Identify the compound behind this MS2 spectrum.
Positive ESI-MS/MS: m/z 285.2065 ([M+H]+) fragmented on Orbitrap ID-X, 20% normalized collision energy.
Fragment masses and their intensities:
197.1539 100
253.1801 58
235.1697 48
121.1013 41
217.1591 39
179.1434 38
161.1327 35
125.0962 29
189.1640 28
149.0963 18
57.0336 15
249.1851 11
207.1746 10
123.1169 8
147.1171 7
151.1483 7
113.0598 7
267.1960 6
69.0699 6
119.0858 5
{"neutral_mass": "284.1988", "precursor_ion": "C16H29O4+", "fragments": "253.1801 C15H25O3+; 235.1697 C15H23O2+; 197.1539 C12H21O2+", "formula": "C16H28O4", "rdbe": "3", "class": "Organoheterocyclic compounds / Oxepanes", "groups": "alcohol", "smiles": "CCCCCCC1OC23OC1CCC2CCC(O)C3O"}
